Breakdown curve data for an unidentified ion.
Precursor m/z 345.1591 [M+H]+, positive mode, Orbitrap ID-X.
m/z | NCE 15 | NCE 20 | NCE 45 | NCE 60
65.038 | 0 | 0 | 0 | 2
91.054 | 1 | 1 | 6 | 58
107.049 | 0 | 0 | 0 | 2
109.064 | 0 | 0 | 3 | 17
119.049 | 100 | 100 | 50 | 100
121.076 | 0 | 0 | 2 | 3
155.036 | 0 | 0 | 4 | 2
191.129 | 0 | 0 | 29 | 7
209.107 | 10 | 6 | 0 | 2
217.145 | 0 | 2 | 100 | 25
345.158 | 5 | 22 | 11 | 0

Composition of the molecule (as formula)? C22H20N2O2
Elucidated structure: Cc1ccccc1C(=O)Nc1ccccc1NC(=O)c1ccccc1C
